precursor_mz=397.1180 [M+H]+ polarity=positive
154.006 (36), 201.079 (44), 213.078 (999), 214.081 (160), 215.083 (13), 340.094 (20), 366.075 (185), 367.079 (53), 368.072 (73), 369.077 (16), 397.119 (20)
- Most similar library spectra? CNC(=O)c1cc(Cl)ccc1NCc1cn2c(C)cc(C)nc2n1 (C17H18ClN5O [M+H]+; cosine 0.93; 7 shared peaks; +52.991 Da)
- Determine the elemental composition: C19H17ClN6O2
- Can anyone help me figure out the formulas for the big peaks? 366.075 C18H13ClN5O2+, 213.078 C11H9N4O+, 154.006 C7H5ClNO+
- Structure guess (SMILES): O=c1c2ccccc2n2c(CNc3ccc(C(=O)NC)c(Cl)c3)nnc2n1C
- MS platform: Bruker timsTOF Pro 2
- Energy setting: 20 eV
- Collision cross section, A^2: 191.8
